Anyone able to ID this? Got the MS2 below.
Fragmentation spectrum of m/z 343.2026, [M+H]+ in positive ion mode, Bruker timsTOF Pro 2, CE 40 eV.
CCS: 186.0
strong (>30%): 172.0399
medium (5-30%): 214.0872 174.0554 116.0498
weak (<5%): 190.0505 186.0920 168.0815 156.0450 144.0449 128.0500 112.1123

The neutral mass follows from [M+H]+ as 343.2026 - 1.0073 = 342.1953 Da.
Mass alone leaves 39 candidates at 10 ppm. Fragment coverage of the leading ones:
C13H26N8OS +0.9 ppm, 82%
C20H26N2O3 +2.9 ppm, 100%
C15H27ClN6O +5.4 ppm, 88%
C13H31FN4OS2 +8.7 ppm, 76%
Best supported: C20H26N2O3, mass error +2.9 ppm, RDBE 9.
Which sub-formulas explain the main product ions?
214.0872 C13H12NO2+, loss of C7H15NO
174.0554 C10H8NO2+, loss of C10H19NO
172.0399 C10H6NO2+, loss of C10H21NO
128.0500 C9H6N+, loss of C11H21NO3
116.0498 C8H6N+, loss of C12H21NO3
Proposed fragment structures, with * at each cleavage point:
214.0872 *C(=O)c1cc2ccccc2nc1OCCC
174.0554 *Oc1nc2ccccc2cc1C(*)=O
172.0399 *Oc1nc2ccccc2cc1C(*)=O
128.0500 *c1cc2ccccc2nc1*
Top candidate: 3,3-dimethyl-1-(2-propoxyquinoline-3-carbonyl)piperidin-4-ol, C20H26N2O3, SMILES CCCOc1nc2ccccc2cc1C(=O)N1CCC(O)C(C)(C)C1
